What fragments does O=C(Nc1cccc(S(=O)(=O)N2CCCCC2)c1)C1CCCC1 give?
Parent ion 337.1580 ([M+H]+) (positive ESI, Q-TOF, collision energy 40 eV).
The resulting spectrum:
69.0700/14
84.0809/100
92.0496/7
97.0650/15
120.0447/4
160.1128/5
188.1077/22
Collision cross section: 180.2
